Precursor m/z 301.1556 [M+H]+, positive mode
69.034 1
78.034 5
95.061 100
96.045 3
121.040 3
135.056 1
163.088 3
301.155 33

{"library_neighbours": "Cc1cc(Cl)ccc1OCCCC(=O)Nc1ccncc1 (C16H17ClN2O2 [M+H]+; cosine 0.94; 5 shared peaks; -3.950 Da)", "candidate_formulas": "C10H26ClN4O2P (+0.4 ppm), C16H25ClO3 (-3.0 ppm), C17H20N2O3 (+3.1 ppm), C8H25N6O2PS (-4.7 ppm); 32 CHNOPSFCl formulas within 10 ppm", "formula": "C17H20N2O3", "smiles": "CCOc1ccccc1OCCCC(=O)Nc1ccncc1", "instrument": "Bruker timsTOF Pro 2", "collision_energy": "20/40/60 eV combined", "ccs": "170.3"}
